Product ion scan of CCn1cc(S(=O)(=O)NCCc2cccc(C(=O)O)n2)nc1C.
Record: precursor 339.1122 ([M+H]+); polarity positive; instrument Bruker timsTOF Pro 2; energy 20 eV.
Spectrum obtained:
# TALL [>30%]
339.113 [C14H19N4O4S+]	190.066
# MEDIUM [5-30%]
191.063	173.039	150.056 [C8H8NO2+]	111.092 [C6H11N2+]
# SHORT [<5%]
321.103 [C14H17N4O3S+]	295.123 [C13H19N4O2S+]	202.065 [C7H12N3O2S+]	132.045 [C8H6NO+]	106.066 [C7H8N+]
